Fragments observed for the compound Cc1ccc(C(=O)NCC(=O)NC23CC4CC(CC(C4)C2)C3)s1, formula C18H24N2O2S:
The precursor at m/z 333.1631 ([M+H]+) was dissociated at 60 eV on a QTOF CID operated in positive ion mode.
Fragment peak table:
1) 135.117(100) "C10H15+"
2) 125.006(44) "C6H5OS+"
3) 107.086(34) "C8H11+"
4) 93.070(48) "C7H9+"
5) 91.054(14)
6) 81.070(13) "C6H9+"
7) 79.054(36) "C6H7+"
8) 77.039(19)
